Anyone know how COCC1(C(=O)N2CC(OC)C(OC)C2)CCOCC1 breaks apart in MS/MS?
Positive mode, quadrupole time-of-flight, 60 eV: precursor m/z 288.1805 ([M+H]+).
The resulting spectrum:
77.0387 (100), 67.0543 (98), 97.0652 (92), 79.0545 (68), 100.0396 (44), 65.0389 (21), 69.0698 (20), 86.0606 (20), 144.1007 (14), 70.0284 (14), 68.0497 (13), 80.0491 (11)
Collision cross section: 164.4
